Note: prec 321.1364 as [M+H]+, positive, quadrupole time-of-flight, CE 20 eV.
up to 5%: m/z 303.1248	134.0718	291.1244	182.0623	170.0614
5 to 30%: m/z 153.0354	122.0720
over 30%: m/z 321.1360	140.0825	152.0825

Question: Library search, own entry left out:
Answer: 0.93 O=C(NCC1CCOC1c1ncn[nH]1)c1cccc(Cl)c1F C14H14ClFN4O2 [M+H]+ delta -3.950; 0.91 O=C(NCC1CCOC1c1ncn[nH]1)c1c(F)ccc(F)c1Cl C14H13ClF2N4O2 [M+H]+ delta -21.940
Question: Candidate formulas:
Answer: C15H17FN4O3 (+2.0 ppm), C15H20N4O2S (-4.9 ppm), C9H18FN8O2P (+5.3 ppm), C10H23F3N4S2 (-7.8 ppm); 49 CHNOPSFCl formulas within 10 ppm
Question: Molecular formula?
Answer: C15H17FN4O3
Question: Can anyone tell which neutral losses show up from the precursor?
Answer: H2O (water) to 303.1248
Question: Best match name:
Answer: 2-fluoro-3-methoxy-N-{[(2S,3S)-2-(1H-1,2,4-triazol-5-yl)oxolan-3-yl]methyl}benzamide
Question: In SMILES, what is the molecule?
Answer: N(CC1CCOC1c1ncn[nH]1)C(=O)c1cccc(OC)c1F
